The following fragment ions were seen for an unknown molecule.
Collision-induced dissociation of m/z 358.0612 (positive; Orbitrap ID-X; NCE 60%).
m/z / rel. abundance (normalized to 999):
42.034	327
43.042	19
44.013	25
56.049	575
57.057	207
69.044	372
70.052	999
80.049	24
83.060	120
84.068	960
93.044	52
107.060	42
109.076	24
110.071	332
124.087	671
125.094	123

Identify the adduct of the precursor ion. [M+H]+
Identify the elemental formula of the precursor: C14H17ClN3O4S+
If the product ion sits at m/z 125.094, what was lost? C8H6ClO4S
Which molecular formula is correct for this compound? C14H16ClN3O4S
Q: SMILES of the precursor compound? c1(Cl)cc2c(cc1S(=O)(=O)Nc1cn(C)nc1CC)OCCO2
